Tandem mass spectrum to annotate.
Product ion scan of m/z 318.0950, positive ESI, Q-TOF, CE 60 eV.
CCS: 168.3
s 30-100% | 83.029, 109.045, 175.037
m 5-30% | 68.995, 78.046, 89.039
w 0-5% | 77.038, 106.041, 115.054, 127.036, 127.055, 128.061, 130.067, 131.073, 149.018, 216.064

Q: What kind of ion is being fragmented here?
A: [M+H]+
Q: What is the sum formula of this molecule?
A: C14H14F3NO4
Q: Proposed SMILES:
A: CN(Cc1cccc(OC(F)(F)F)c1)C(=O)C1CC1C(=O)O
